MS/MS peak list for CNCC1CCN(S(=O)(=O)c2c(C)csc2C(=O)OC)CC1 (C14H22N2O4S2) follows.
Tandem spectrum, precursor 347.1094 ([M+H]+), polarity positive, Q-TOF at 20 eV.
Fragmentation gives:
above 30% of base peak: m/z 316.068; 347.110
5-30%: m/z 218.979; 315.084
